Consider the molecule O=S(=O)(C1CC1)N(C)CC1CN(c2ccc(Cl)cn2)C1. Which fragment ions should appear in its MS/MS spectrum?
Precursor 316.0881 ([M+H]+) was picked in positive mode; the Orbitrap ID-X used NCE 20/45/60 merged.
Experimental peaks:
strong (>30%): 153.0212 [C7H6ClN2+] 167.0370 [C8H8ClN2+] 316.0878 [C13H19ClN3O2S+]
medium (5-30%): 141.0212 [C6H6ClN2+]
weak (<5%): 130.0051 131.0601 [C8H7N2+] 152.0260 [C8H7ClN+] 168.0449
